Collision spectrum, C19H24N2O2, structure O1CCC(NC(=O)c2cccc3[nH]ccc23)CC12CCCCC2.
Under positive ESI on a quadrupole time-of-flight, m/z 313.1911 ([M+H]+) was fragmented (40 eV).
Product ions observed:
high: m/z 144.045 [C9H6NO+]
mid: m/z 93.070 [C7H9+] 116.050 [C8H6N+] 118.066 [C8H8N+] 161.072 [C9H9N2O+]
low: m/z 107.086 [C8H11+] 109.101 [C8H13+] 135.117 [C10H15+]
